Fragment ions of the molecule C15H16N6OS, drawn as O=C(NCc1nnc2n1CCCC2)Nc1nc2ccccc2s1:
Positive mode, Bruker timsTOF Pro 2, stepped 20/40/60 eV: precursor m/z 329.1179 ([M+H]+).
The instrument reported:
[82.0659: 3, 124.0874: 9, 136.0874: 43, 151.0330: 5, 153.1139: 18, 177.0123: 3, 179.0935: 100]
